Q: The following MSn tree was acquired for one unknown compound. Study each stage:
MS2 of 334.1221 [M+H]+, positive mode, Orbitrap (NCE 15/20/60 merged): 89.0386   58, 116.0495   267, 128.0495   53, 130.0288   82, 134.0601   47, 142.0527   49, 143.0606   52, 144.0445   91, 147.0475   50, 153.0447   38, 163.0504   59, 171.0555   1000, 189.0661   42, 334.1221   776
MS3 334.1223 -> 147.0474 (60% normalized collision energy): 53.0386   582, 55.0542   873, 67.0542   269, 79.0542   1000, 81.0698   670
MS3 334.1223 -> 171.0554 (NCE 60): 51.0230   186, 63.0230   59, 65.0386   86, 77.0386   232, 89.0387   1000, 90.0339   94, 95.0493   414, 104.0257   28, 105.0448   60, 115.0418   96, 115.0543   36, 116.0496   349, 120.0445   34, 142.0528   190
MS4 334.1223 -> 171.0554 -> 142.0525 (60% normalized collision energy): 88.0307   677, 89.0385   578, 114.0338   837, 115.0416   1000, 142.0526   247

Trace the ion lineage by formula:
C16H20N3O3S+ -(C10H9N3O)-> C6H11O2S+
C16H20N3O3S+ -(C6H13NO2S)-> C10H7N2O+ -(CHO)-> C9H6N2+
formula: C16H19N3O3S
smiles: O=C(NCC1CCCS(=O)(=O)C1)c1ccnn1-c1ccccc1
